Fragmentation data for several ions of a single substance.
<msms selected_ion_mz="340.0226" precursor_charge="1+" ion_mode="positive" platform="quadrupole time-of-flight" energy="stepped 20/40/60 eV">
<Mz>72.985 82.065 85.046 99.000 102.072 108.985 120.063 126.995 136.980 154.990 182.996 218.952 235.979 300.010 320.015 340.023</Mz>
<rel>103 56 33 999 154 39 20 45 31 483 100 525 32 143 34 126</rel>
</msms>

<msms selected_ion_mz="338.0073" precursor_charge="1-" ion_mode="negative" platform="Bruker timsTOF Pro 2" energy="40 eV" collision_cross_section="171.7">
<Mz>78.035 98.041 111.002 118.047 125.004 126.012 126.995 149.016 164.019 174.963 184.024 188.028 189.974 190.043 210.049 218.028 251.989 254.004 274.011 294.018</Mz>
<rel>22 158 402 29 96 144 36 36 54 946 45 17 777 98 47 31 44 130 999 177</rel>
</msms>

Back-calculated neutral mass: 339.0153 from 340.0226 as [M+H]+, 339.0146 from 338.0073 as [M-H]-.
1. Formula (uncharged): C12H12ClF2NO4S
2. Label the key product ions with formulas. from the [M+H]+ precursor, 300.010 C12H11ClNO4S+, 218.952 C7H4ClO4S+, 126.995 C6H4ClO+, 102.072 C5H9FN+, 82.065 C5H8N+
3. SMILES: O=C(O)c1ccc(S(=O)(=O)NC2CCCC2(F)F)c(Cl)c1
4. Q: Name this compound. 3-chloro-4-[(2,2-difluorocyclopentyl)sulfamoyl]benzoic acid
